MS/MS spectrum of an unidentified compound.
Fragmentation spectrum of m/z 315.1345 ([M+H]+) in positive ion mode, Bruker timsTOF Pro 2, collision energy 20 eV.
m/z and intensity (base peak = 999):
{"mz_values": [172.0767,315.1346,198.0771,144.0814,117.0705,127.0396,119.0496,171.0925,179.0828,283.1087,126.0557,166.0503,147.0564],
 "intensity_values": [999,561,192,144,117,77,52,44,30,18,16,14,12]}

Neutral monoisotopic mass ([M+H]+): 315.1345 - 1.0073 = 314.1272 Da
Candidate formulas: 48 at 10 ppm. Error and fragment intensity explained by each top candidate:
C8H20FN6O4P +1.5 ppm, 95%
C17H18N2O4 +1.8 ppm, 100%
C15H20F2N2OS +2.5 ppm, 97%
Candidate C17H18N2O4 preferred (+1.8 ppm, RDBE 10); candidates such as C15H20F2N2OS achieve the same coverage only with more heteroatom kinds.
Peak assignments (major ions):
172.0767 C11H10NO+, loss of C6H9NO3
171.0925 C11H11N2+, loss of C6H8O4
144.0814 C10H10N+, loss of C7H9NO4
127.0396 C6H7O3+, loss of C11H12N2O
Assign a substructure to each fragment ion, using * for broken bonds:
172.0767 *Cc1coc(-c2ccc(C)cc2)n1
127.0396 *C(=O)C1(C(=O)OC)CC1
Structure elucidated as COC(=O)C1(C(=O)NCc2coc(-c3ccc(C)cc3)n2)CC1; its formula is C17H18N2O4.
